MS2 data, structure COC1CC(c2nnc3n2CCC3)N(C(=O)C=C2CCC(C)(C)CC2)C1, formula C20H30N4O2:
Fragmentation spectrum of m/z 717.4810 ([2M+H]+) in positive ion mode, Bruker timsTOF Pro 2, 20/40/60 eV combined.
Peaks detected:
110.0719 6 / 151.1122 3 / 209.1406 19 / 359.2452 100
CCS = 275.7
